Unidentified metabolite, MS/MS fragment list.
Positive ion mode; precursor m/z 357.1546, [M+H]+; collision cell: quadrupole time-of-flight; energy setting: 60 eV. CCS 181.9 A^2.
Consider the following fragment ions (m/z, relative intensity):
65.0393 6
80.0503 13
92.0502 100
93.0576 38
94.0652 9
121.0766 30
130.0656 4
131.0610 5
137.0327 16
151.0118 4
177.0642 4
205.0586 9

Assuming [M+H]+, subtracting the adduct gives 357.1546 - 1.0073 = 356.1473 Da for the neutral.
formula_candidates=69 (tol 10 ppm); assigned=C16H19F3N4O2; error=+3.7 ppm; rdbe=8
Working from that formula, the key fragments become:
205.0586 C8H8F3N2O+, loss of C8H12N2O
151.0118 C4H2F3N2O+, loss of C12H18N2O
137.0327 C4H4F3N2+, loss of C12H16N2O2
130.0656 C9H8N+, loss of C7H12F3N3O2
94.0652 C6H8N+, loss of C10H12F3N3O2
Structural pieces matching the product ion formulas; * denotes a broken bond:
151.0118 *c1nc(CC(F)(F)F)no1
94.0652 *Cc1ccccn1
Formula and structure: C16H19F3N4O2; COC1(c2nc(CC(F)(F)F)no2)CCN(Cc2ccccn2)CC1
Isomers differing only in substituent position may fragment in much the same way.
